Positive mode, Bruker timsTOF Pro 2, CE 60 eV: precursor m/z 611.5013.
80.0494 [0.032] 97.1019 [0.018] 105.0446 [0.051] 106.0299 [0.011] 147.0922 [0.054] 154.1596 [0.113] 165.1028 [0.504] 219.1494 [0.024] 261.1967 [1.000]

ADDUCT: [2M+H]+
FORMULA: C18H31N3O
FRAGMENTS: 261.1967 C16H25N2O+; 165.1028 C9H13N2O+; 154.1596 C10H20N+; 147.0922 C9H11N2+; 105.0446 C6H5N2+
RDBE: 5
SMILES: CCCN(CC1CCCCC1)C(=O)c1ccc(CN(C)C)[nH]1
